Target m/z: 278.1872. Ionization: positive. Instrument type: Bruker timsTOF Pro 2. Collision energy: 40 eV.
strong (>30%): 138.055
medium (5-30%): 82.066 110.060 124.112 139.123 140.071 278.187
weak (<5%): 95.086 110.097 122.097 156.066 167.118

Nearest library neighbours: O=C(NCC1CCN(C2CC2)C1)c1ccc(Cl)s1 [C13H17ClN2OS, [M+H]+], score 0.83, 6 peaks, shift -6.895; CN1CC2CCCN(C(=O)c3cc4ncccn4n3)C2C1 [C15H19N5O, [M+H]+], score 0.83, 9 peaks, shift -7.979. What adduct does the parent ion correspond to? [M+H]+. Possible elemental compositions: C12H24FN3O3 (-0.9 ppm), C15H23N3O2 (+3.2 ppm), C10H24ClN7 (+6.3 ppm), C12H27N3O2S (-8.9 ppm); 9 CHNOPSFCl formulas within 10 ppm. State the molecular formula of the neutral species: C15H23N3O2. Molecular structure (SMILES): c1(CCC)nc(C(=O)N2CCC3CNCC3CC2)co1. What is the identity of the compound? 4-[(3aR,8aS)-decahydropyrrolo[3,4-d]azepine-6-carbonyl]-2-propyl-1,3-oxazole.
